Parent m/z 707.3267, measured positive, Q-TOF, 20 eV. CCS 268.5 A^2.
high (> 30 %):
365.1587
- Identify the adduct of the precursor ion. [2M+Na]+
- Chemical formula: C18H22N4O3
- Assign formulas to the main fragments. 365.1587 C18H22N4NaO3+
- Compute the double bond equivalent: 10
